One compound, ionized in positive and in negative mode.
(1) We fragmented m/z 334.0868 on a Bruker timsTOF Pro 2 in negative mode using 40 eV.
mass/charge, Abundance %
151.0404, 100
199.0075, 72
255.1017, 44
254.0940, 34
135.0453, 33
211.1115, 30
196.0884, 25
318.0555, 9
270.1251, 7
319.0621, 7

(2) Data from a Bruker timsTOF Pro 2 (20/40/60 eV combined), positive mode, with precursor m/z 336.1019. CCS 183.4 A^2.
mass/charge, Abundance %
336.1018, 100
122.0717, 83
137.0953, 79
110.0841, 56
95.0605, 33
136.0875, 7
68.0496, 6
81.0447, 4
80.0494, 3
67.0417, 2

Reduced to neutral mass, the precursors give 335.0941 from 334.0868 as [M-H]-, 335.0946 from 336.1019 as [M+H]+.
1. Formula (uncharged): C15H17N3O4S
2. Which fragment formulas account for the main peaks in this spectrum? from the [M+H]+ precursor, 136.0875 C7H10N3+; 122.0717 C6H8N3+; 95.0605 C5H7N2+
3. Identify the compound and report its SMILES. S(=O)(=O)(Nc1ccc(N(C)C)nc1)c1ccc(C(=O)OC)cc1
4. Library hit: methyl 4-{[6-(dimethylamino)pyridin-3-yl]sulfamoyl}benzoate
